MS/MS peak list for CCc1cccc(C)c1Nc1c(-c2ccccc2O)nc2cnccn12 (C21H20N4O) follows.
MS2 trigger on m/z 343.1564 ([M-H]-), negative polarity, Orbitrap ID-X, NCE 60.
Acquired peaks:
94.0404 19
118.0291 42
181.0636 6 C11H7N3-
198.0663 100
208.0506 8 C12H6N3O-
209.0584 40 C12H7N3O-
224.0693 17 C12H8N4O-
248.1070 4
